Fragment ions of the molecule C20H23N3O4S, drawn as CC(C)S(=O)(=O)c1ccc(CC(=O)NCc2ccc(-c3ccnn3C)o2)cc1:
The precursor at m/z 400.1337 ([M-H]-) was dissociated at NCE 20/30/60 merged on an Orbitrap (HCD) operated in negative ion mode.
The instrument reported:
**+++ [over 30%]** 197.0632 [C10H13O2S-], 154.0087
**++ [5 to 30%]** 400.1326 [C20H22N3O4S-], 176.0820, 61.9878
**+ [up to 5%]** 106.0418, 63.9619 [O2S-]
